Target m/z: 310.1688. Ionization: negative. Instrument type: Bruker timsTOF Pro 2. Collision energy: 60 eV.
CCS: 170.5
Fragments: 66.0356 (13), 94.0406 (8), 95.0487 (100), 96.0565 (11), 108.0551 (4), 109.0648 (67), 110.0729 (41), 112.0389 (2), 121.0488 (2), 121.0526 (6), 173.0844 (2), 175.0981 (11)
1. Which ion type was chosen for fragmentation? [M-H]-
2. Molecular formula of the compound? C14H22FN5O2
3. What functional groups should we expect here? amide, tertiary amine, morpholine, pyrrolidine
4. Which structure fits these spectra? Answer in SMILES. CCc1nc(CN2CC(F)CC2C(=O)N2CCOCC2)n[nH]1
